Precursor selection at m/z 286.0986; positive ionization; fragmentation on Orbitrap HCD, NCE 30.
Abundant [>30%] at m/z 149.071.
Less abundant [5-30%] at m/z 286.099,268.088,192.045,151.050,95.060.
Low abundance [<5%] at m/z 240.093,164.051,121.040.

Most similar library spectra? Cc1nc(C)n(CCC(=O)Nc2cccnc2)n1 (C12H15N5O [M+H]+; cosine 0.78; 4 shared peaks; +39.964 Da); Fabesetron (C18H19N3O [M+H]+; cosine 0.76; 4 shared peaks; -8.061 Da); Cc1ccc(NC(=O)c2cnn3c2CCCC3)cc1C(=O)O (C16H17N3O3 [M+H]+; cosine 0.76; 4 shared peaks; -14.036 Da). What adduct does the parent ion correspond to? [M+H]+. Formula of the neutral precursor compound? C15H12FN3O2. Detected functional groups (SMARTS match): amide; benzene ring; pyridine; aryl fluoride. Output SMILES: O=C(Nc1cccnc1)C1CC(c2ccc(F)cc2)=NO1.
